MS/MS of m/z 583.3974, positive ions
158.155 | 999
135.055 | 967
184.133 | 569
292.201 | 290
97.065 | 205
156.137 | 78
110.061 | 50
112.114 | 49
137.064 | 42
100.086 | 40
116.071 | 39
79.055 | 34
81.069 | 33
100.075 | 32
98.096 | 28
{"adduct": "[2M+H]+", "formula": "C16H25N3O2", "precursor_ion": "C32H51N6O4+", "smiles": "CCCN(CC1CCCCO1)C(=O)Nc1ccncc1C", "instrument": "Bruker timsTOF Pro 2", "collision_energy": "60 eV", "ccs": "264.5"}
